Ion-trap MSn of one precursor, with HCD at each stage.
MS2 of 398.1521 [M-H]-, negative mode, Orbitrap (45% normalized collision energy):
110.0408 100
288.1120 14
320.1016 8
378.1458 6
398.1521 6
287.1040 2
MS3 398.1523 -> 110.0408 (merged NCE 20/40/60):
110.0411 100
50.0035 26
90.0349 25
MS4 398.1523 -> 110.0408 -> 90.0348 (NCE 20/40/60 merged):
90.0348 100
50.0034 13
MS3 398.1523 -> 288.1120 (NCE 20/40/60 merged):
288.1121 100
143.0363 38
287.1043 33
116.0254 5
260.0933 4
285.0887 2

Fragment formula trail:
C22H17FN7- -(C16H12N6)-> C6H5FN- -(FH)-> C6H4N-
C22H17FN7- -(C6H5FN)-> C16H12N6-
formula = C22H18FN7
smiles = Cc1cccc(-c2[nH]c(CNc3ccccc3F)nc2-c2ccc3ncnn3c2)n1
name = vactosertib
